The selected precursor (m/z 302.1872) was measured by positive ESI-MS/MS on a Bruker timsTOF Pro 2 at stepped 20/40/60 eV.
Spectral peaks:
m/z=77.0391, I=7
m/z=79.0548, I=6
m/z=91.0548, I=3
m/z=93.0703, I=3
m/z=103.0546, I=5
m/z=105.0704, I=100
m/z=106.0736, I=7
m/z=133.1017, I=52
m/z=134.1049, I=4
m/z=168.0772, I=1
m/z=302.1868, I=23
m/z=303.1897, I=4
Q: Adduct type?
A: [M+H]+
Q: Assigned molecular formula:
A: C17H23N3O2
Q: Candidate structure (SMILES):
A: CC(C)c1ccccc1CN1CCC(c2n[nH]c(=O)o2)CC1
